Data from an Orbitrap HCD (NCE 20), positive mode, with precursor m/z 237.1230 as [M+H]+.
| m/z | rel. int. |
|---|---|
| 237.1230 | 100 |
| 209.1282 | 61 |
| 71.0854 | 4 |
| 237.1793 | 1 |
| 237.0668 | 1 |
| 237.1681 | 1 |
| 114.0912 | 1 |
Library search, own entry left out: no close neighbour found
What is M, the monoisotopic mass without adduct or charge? 236.1161
Chemical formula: C12H16N2O3
Precursor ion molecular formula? C12H17N2O3+
Propose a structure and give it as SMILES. C(NC(=O)c1ccc(C(=O)O)nc1)C(C)(C)C
Exam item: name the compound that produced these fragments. 5-[(2,2-dimethylpropyl)carbamoyl]pyridine-2-carboxylic acid
